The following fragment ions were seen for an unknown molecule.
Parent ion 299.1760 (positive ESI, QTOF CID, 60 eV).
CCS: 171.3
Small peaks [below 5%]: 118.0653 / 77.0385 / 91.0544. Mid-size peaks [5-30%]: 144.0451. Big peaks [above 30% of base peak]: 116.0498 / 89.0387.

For [M+H]+ the neutral molecule weighs 299.1760 - 1.0073 = 298.1687.
Within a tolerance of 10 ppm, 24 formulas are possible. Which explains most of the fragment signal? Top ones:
C11H22N8S -0.3 ppm, 86%
C18H22N2O2 +2.0 ppm, 100%
C11H19FN8O +7.2 ppm, 86%
Looks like C18H22N2O2 is the answer: fragments fit, +2.0 ppm, RDBE 9.
My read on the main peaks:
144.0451 C9H6NO+, loss of C9H17NO
118.0653 C8H8N+, loss of C10H15NO2
116.0498 C8H6N+, loss of C10H17NO2
Interpreted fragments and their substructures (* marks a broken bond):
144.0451 *C(=O)c1cc2ccccn2c1
118.0653 *c1cc2ccccn2c1
116.0498 *c1cc2ccccn2c1
Conclusion: N-({5-oxaspiro[3.5]nonan-8-yl}methyl)indolizine-2-carboxamide, C18H22N2O2, O=C(NCC1CCOC2(CCC2)C1)c1cc2ccccn2c1.
Any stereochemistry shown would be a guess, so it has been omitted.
